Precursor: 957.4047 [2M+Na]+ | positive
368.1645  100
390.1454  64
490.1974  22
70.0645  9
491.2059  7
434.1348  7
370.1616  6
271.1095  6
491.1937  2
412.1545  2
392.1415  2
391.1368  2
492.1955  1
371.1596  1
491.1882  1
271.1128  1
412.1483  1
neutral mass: 467.2090
formula: C22H33N3O6S
fragments: 390.1454 C17H25N3NaO4S+; 70.0645 C4H8N+
diagnostic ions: 70.0645 = pyrrolinium (proline/pyrrolidine immonium)
smiles: COc1ccc(S(=O)(=O)N2CCCCC2)cc1NC(=O)C1CCCN1C(=O)OC(C)(C)C
instrument: Bruker timsTOF Pro 2
collision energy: 60 eV
ccs: 292.2
